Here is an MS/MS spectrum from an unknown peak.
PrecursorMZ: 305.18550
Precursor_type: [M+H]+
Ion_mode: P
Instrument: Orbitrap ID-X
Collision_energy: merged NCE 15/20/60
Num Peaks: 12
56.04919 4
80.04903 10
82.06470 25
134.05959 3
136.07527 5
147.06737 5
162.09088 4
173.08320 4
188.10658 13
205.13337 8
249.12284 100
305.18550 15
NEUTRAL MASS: 304.1787
PRECURSOR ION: C17H25N2O3+
FRAGMENTS: 249.12284 C13H17N2O3+; 205.13337 C12H17N2O+; 188.10658 C12H14NO+; 82.06470 C5H8N+; 80.04903 C5H6N+
FORMULA: C17H24N2O3
RDBE: 7
SMILES: COc1cccc(N2CC3CC2CN3C(=O)OC(C)(C)C)c1
